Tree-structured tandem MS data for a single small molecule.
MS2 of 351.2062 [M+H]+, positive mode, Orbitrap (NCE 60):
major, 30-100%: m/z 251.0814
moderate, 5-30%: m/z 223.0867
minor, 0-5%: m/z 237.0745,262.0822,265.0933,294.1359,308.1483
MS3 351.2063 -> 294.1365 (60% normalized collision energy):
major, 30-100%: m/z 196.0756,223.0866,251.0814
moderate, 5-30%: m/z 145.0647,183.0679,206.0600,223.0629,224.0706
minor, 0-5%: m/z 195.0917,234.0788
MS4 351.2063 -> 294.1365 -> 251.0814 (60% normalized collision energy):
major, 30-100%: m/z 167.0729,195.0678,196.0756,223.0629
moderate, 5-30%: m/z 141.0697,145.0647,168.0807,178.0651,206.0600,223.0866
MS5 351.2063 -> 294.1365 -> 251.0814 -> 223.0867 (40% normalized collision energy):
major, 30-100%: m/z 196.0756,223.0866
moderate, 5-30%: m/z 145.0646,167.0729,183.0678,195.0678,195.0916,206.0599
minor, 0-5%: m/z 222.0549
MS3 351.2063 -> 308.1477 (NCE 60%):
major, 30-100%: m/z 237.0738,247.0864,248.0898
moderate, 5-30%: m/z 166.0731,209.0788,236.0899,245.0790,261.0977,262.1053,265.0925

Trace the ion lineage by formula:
C22H27N2O2+ -(C4H9)-> C18H18N2O2+ -(C3H7)-> C15H11N2O2+ -(CO)-> C14H11N2O+
FORMULA: C22H26N2O2
SMILES: CCCCNc1ccc(NCCCC)c2c1C(=O)c1ccccc1C2=O
NAME: Solvent blue 35
